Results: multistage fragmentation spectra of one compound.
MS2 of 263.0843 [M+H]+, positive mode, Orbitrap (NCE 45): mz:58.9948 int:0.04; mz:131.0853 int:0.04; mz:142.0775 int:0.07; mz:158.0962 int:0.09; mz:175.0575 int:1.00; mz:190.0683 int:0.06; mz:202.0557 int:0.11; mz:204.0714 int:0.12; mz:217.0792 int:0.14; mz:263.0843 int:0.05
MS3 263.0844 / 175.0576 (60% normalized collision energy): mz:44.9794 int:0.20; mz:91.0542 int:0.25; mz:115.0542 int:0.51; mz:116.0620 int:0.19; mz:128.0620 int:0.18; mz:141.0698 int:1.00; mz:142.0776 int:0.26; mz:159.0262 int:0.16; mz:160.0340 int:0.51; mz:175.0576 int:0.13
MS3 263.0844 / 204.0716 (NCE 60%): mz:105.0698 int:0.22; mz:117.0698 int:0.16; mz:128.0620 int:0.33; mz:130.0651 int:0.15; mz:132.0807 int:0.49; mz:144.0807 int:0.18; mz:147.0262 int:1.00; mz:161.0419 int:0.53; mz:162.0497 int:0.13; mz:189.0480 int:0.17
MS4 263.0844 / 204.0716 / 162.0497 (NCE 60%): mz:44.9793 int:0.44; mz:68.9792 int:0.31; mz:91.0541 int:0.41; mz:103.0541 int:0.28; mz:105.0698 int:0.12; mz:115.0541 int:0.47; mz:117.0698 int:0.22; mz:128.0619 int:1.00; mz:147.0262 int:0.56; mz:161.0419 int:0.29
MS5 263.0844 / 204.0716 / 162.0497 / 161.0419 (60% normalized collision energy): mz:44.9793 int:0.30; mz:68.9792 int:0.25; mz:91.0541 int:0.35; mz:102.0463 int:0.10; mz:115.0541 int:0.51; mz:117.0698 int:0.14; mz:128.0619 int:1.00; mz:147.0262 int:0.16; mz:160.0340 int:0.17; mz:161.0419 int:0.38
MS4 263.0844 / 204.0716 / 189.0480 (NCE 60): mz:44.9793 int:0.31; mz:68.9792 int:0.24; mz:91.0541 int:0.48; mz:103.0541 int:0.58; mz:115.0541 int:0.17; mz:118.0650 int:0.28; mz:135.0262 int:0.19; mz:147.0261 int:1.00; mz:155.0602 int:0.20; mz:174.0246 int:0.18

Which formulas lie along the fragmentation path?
C13H15N2O2S+, minus C2H3O2 gives C11H12N2S+, minus CH2N2 gives C10H10S+, minus H gives C10H9S+
C13H15N2O2S+, minus C2H3O2 gives C11H12N2S+, minus CH3 gives C10H9N2S+
{"formula": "C13H14N2O2S", "smiles": "C(=O)(O)Cc1sc(N)nc1-c1ccc(C)c(C)c1"}
